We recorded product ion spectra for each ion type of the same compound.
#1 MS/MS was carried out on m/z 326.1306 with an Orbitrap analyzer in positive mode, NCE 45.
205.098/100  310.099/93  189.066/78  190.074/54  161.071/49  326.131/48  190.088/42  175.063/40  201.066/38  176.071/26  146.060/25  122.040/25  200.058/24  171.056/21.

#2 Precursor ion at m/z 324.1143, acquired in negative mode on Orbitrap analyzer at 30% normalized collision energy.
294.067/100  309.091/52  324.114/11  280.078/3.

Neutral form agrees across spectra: 325.1233 from 326.1306 as [M+H]+, 325.1216 from 324.1143 as [M-H]-.
FORMULA: C18H16FN3O2
FRAGMENTS: from the [M+H]+ precursor, 310.099 C17H13FN3O2+; 201.066 C11H9N2O2+; 200.058 C11H8N2O2+; 171.056 C10H7N2O+
SMILES: COc1cc2c(cc1OC)-c1[nH]nc(Nc3cccc(F)c3)c1C2
